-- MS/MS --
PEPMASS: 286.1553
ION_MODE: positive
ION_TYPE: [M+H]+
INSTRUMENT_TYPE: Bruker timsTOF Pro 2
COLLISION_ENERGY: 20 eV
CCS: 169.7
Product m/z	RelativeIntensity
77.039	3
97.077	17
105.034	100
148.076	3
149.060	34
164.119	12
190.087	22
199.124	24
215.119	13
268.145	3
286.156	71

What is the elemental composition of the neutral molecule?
C16H19N3O2
Structure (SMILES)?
CCn1cc(C2CN(C(=O)c3ccccc3)CCO2)cn1
